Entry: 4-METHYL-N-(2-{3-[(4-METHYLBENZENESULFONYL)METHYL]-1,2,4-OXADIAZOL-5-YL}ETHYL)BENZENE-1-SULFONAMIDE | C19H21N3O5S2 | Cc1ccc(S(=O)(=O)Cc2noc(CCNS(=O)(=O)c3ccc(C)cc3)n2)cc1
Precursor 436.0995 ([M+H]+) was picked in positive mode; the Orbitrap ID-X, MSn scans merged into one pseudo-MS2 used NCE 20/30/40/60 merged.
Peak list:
43.0178 12
55.0177 36
56.0368 15 C2H4N2+
65.0384 69
91.0540 100 C7H7+
98.0472 19 C4H6N2O+
109.0645 52
110.0473 14 C5H6N2O+
119.0601 84
120.0806 18
132.0681 25
139.0211 34 C7H7OS+
147.0915 58
148.1119 15
155.0159 80 C7H7O2S+
253.0640 67 C11H13N2O3S+
265.0640 53 C12H13N2O3S+
370.1214 13
418.0888 11 C19H20N3O4S2+
436.0988 96 C19H22N3O5S2+
